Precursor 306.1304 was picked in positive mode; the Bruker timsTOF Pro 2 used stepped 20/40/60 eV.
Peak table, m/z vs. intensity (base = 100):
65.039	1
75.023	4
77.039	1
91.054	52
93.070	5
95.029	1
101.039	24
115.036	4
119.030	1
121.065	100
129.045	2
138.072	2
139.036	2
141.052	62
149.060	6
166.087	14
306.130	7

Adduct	[M+H]+
Formula	C17H17F2NO2
Smiles	COc1ccccc1CC(=O)NC(C)c1ccc(F)c(F)c1
